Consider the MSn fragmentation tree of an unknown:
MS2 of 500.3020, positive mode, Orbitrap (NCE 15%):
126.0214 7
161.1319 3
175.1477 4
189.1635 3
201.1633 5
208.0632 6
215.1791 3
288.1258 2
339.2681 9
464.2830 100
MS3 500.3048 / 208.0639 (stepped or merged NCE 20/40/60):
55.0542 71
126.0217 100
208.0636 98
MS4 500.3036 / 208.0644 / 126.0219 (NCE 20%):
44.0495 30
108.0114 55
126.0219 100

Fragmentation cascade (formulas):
C26H46NO6S+, minus C19H32O2 gives C7H14NO4S+, minus C5H6O gives C2H8NO3S+
Which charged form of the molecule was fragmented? [M+H]+
What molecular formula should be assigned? C26H45NO6S
What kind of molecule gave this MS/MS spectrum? Lipids and lipid-like molecules > Steroids and steroid derivatives > Bile acids, alcohols and derivatives
Structure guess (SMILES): CC(CCC(=O)NCCS(=O)(=O)O)C1CCC2C3C(O)CC4CC(O)CCC4(C)C3CCC12C
Most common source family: Hominidae
